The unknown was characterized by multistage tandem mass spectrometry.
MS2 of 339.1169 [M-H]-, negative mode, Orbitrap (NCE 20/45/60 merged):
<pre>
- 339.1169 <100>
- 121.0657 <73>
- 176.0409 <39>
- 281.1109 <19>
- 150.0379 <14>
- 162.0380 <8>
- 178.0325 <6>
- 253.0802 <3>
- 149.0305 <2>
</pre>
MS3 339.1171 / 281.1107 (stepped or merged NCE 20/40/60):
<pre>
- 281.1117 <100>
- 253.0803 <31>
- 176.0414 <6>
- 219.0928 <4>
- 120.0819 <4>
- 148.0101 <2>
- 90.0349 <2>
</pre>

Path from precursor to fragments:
C19H19N2O2S-, minus C2H2O2 gives C17H17N2S-
Provide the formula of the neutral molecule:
C19H20N2O2S
Enter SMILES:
C1CCCc2sc(NC(=O)COc3cc(C)cc(C)c3)c(C#N)c21
